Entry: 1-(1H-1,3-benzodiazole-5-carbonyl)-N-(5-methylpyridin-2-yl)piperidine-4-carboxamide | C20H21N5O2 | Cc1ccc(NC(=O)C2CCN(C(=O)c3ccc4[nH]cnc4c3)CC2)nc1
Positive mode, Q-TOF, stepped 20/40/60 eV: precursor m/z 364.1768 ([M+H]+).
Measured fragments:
# m/z	norm. int.	annotation
90.034	0.08	C6H4N+
109.076	0.07	C6H9N2+
112.076	0.03	C6H10NO+
117.045	0.37	C7H5N2+
145.040	1.00	C8H5N2O+
220.145	0.05	C12H18N3O+
256.108	0.07	C14H14N3O2+
364.178	0.35	C20H22N5O2+
